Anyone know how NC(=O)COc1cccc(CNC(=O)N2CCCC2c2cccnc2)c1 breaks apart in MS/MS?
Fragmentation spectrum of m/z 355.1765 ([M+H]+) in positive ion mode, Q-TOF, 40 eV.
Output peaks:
Faint (up to 5%) at m/z 91.055 [C7H7+] 94.065 [C6H8N+] 115.055 [C9H7+] 121.079 161.108 [C10H13N2+] 355.178 [C19H23N4O3+].
Moderate (5 to 30%) at m/z 80.050 [C5H6N+] 106.066 [C7H8N+] 107.050 [C7H7O+] 117.058 [C8H7N+] 118.065 [C8H8N+] 119.073 [C8H9N+] 120.081 [C8H10N+] 147.093 [C9H11N2+] 310.155 [C18H20N3O2+].
Intense (over 30%) at m/z 130.066 [C9H8N+] 132.081 [C9H10N+] 149.108 [C9H13N2+] 164.071 [C9H10NO2+] 175.087 [C10H11N2O+].
Ion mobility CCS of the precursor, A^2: 179.4
